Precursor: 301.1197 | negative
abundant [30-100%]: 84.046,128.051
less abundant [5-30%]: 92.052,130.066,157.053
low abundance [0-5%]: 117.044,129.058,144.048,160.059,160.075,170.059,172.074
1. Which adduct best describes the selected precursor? [M-H]-
2. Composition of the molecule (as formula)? C16H18N2O4
3. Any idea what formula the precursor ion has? C16H17N2O4-
4. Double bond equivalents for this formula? 9
5. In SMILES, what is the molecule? CC(=O)N1CCC(NC(=O)C2(C(=O)O)CC2)c2ccccc21
6. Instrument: Bruker timsTOF Pro 2
7. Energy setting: 60 eV
8. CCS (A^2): 176.9
